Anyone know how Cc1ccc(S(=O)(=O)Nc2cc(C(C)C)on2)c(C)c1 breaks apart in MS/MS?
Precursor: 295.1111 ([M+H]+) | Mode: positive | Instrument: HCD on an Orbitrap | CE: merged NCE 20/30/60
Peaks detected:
# peak_mz, Relative
79.0540, 0.462
95.0489, 0.215
103.0540, 0.268
105.0697, 0.989
123.0802, 0.488
133.0759, 0.141
159.0914, 0.200
160.0993, 0.186
161.1070, 0.104
169.0317, 0.107
172.0757, 0.122
295.1111, 1.000
